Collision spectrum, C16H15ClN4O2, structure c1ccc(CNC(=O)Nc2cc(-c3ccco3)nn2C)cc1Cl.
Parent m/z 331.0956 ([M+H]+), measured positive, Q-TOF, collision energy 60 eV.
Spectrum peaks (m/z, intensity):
S (over 30%): [119.0606 [C7H7N2+]	92.0500	121.0403	149.0593	135.0559 [C7H7N2O+]	162.0672]
M (5 to 30%): [120.0560 [C6H6N3+]	105.0453 [C6H5N2+]	136.0874 [C7H10N3+]	106.0530 [C6H6N2+]	78.0346	109.0766	134.0717 [C7H8N3+]	80.0499	117.0454 [C7H5N2+]	93.0453]
